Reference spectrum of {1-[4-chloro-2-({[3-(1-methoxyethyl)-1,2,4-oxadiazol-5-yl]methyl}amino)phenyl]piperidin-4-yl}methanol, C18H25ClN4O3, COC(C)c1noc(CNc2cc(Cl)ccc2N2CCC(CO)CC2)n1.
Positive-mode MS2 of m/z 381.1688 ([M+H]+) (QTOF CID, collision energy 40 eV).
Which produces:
69.0335 10 C4H5O+
97.0650 19 C6H9O+
153.0218 11 C7H6ClN2+
155.0369 11 C7H8ClN2+
167.0373 16 C8H8ClN2+
179.0375 8 C9H8ClN2+
183.0688 12 C9H12ClN2+
193.0535 13 C10H10ClN2+
207.0678 24 C11H12ClN2+
217.1332 11 C13H17N2O+
233.0839 11 C13H14ClN2+
235.0999 12 C13H16ClN2+
237.0825 20
238.0867 10
251.0948 41 C13H16ClN2O+
253.1105 100 C13H18ClN2O+
